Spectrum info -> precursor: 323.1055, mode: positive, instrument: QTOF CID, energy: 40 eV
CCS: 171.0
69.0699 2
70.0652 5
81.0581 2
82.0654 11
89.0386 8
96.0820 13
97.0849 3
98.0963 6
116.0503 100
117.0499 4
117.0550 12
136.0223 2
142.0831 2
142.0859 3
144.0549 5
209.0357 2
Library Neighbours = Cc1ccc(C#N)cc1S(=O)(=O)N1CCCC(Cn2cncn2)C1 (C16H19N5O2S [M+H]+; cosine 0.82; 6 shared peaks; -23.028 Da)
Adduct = [M+H]+
Formula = C15H18N2O4S
Precursor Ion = C15H19N2O4S+
Rdbe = 8
Smiles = Cc1ccc(C#N)cc1S(=O)(=O)N1CCC(C(=O)O)C(C)C1
